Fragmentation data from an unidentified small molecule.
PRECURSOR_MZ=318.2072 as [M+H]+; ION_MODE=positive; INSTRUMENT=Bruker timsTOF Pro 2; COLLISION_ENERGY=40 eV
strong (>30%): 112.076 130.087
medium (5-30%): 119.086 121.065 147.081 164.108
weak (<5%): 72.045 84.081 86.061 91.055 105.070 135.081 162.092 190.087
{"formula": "C19H27NO3", "smiles": "CCC(OC1CCCC1)C(=O)N1CCOc2ccc(C)cc2C1"}
